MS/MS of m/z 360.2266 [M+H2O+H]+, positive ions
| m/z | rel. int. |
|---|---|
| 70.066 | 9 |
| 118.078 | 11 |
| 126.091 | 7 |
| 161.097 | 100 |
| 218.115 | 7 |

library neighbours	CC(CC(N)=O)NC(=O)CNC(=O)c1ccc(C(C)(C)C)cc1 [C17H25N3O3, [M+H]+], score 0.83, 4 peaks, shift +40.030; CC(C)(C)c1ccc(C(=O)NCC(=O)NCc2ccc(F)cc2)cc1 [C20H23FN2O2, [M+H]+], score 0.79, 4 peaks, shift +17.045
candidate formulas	C20H27N3O2 (-4.6 ppm), C15H27N5O4 (+7.2 ppm), C19H32ClNO2 (-10.0 ppm); 26 CHNOPSFCl formulas within 10 ppm
formula	C20H27N3O2
fragments	161.097 C11H13O+, 126.091 C7H12NO+, 118.078 C9H10+
groups	amide, methoxy, benzene ring, pyrazole
smiles	Cc1nn(C)c(C)c1CC(=O)NCC1(c2ccccc2OC)CCC1
instrument	Bruker timsTOF Pro 2
collision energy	20/40/60 eV combined
